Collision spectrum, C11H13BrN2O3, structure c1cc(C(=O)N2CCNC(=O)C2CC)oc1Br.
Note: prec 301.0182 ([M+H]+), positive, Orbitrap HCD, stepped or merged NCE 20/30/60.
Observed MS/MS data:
>30% at m/z 172.9230 [C5H2BrO2+], 215.9655 [C7H7BrNO2+].
5-30% at m/z 152.0819, 273.0233 [C10H14BrN2O2+], 301.0184 [C11H14BrN2O3+].
<5% at m/z 116.9331 [C3H2Br+], 151.0389.
